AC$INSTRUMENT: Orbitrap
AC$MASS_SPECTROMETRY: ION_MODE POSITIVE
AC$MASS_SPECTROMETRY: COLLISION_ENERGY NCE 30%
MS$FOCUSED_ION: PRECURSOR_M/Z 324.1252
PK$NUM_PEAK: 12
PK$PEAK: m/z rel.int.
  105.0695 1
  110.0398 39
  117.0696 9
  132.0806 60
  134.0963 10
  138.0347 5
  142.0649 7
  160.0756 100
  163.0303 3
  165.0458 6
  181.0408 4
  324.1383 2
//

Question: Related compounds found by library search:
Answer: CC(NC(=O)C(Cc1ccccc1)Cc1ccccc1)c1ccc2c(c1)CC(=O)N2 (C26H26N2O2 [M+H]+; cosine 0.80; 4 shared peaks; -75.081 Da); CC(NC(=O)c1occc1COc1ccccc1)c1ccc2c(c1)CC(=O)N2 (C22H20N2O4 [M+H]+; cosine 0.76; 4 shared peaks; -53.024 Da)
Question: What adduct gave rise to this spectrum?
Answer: [M+H]+
Question: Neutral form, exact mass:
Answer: 323.1182
Question: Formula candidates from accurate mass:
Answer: C17H14FN5O (-1.0 ppm), C8H20ClF2N5O4 (+2.3 ppm), C12H14F5N5 (+3.1 ppm), C14H15F2N5O2 (-4.5 ppm), C12H17N7O2S (+4.6 ppm); 24 CHNOPSFCl formulas within 5 ppm
Question: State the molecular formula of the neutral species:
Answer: C17H14FN5O
Question: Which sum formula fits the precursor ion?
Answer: C17H15FN5O+
Question: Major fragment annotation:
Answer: 160.0756 C10H10NO+, 142.0649 C10H8N+, 134.0963 C9H12N+, 132.0806 C9H10N+, 117.0696 C9H9+
Question: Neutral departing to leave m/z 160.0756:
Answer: C7H5FN4
Question: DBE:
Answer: 13
Question: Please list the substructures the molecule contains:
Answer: amide, benzene ring, aryl fluoride
Question: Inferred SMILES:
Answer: O=C(c1nnn(-c2ccc(F)cc2)n1)N1CCc2ccccc2C1
